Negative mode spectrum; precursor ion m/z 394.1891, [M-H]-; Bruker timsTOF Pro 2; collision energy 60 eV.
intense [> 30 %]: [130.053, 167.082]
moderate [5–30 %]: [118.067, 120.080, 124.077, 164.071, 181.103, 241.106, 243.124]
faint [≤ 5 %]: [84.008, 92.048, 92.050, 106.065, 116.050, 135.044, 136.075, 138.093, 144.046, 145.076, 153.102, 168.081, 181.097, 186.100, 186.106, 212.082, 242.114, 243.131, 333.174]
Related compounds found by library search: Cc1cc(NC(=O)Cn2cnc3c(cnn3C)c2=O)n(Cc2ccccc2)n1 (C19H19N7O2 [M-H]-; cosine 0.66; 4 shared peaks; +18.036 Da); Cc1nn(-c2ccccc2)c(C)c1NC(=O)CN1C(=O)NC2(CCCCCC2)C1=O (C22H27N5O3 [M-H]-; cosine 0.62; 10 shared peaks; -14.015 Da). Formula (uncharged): C21H25N5O3. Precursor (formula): C21H24N5O3-. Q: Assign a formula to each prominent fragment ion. 243.124 C13H15N4O-, 167.082 C8H11N2O2-, 164.071 C9H10NO2-, 120.080 C8H10N-, 118.067 C8H8N-. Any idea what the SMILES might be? Cc1nn(-c2ccccc2)c(C)c1NC(=O)CN1C(=O)NC2(CCCCC2)C1=O.
